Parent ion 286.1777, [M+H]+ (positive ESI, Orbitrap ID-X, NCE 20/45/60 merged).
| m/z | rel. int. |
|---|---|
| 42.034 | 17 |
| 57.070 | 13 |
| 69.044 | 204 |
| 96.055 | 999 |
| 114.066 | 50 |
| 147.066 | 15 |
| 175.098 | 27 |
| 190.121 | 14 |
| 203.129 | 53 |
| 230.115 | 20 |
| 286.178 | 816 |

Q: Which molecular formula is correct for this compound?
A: C14H19N7
Q: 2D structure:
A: Cn1ncc(CNc2nccn3nc(C(C)(C)C)cc23)n1
